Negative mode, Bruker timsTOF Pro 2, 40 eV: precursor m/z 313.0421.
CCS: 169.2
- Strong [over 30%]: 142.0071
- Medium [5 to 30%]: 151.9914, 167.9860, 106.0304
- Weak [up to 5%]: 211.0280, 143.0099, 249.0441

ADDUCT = [M-H]-
NEUTRAL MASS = 314.0492
FORMULA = C13H15ClN2O3S
PRECURSOR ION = C13H14ClN2O3S-
FRAGMENTS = 211.0280 C9H8ClN2O2-, 167.9860 C7H3ClNO2-, 151.9914 C7H3ClNO-, 142.0071 C6H5ClNO-, 106.0304 C6H4NO-
SMILES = CCC(=O)N1CSCC1C(=O)Nc1cc(Cl)ccc1O
NAME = N-(5-chloro-2-hydroxyphenyl)-3-propanoyl-1,3-thiazolidine-4-carboxamide
